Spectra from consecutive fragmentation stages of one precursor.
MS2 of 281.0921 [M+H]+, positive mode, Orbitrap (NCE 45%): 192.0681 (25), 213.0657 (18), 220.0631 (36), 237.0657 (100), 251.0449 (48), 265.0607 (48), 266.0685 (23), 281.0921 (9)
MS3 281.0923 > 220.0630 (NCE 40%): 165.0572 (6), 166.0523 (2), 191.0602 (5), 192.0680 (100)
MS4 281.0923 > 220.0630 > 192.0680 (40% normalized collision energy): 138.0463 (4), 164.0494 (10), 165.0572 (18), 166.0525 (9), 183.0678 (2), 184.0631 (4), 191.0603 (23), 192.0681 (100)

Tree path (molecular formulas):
C16H13N2O3+ -(C2H5O2)-> C14H8N2O+ -(CO)-> C13H8N2+
FORMULA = C16H12N2O3
CLASS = Indolonaphthyridine alkaloids
NP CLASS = Alkaloids > Tryptophan alkaloids
SMILES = COc1c(OC)c2nccc3c4ccccc4n(c1=O)c23
NAME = 4,5-DIMETHOXYCANTHIN-6-ONE
